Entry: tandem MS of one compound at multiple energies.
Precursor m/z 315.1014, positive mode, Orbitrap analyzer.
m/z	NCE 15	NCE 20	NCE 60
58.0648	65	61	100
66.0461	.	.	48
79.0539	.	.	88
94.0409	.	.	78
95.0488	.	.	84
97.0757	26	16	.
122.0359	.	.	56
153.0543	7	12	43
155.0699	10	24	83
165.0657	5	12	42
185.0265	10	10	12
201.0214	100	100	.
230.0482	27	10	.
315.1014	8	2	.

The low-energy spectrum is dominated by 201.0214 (C8H9O4S+), the high-energy spectrum by 58.0648 (C3H8N+).
Identify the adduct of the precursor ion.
[M+H]+
Annotated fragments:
230.0482 C9H12NO4S+; 201.0214 C8H9O4S+; 185.0265 C8H9O3S+; 122.0359 C7H6O2+; 97.0757 C5H9N2+; 95.0488 C6H7O+; 94.0409 C6H6O+; 79.0539 C6H7+
MolecularFormula:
C13H18N2O5S
Any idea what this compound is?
N-cyclopropyl-2-{[(3,4-dimethoxyphenyl)sulfonyl]amino}acetamide
Can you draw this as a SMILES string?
c1cc(S(=O)(=O)NCC(=O)NC2CC2)cc(OC)c1OC
